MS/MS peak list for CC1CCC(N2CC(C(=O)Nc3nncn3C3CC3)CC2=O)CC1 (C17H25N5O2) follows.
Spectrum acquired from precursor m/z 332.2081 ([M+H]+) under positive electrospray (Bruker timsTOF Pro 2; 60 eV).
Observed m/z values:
<pre>
[80.0479,4],
[84.0453,5],
[97.0513,5],
[97.1015,21],
[111.0306,5],
[112.0335,4],
[121.0525,7],
[125.0832,100],
[126.1274,4],
[137.0841,5],
[151.0628,13],
[161.0822,7],
[161.0862,3],
[179.0944,32]
</pre>
